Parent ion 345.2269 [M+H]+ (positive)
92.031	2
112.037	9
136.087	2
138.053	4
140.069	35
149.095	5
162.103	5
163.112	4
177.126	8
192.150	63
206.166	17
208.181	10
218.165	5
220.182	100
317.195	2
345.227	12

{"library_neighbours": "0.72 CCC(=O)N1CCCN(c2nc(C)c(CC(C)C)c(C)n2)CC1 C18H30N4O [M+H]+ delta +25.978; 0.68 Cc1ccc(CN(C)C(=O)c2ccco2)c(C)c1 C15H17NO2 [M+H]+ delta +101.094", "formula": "C17H27F3N4", "fragments": "220.182 C13H22N3+; 208.181 C12H22N3+; 206.166 C12H20N3+; 192.150 C11H18N3+; 140.069 C5H9F3N+", "smiles": "C1CN(CC(F)(F)F)CCN(c2nc(C)c(CC(C)C)c(C)n2)C1", "instrument": "Bruker timsTOF Pro 2", "collision_energy": "40 eV"}
